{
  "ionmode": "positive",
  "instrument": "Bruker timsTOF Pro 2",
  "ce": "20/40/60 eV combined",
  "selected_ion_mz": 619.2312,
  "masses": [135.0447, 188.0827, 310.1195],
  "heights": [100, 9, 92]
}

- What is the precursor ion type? [2M+H]+
- Proposed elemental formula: C17H15N3O3
- Annotated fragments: 310.1195 C17H16N3O3+, 188.0827 C10H10N3O+, 135.0447 C8H7O2+
- 2D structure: N#Cc1cccc(CNC(=O)NCc2ccc3c(c2)OCO3)c1
